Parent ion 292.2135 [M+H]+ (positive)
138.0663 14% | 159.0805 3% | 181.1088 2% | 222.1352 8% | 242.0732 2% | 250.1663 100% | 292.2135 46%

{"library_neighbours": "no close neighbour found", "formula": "C15H25N5O", "smiles": "n1cnc(N2CCN(C3CCNC3)CC2)cc1OC(C)C", "instrument": "Orbitrap ID-X", "collision_energy": "NCE 20%"}
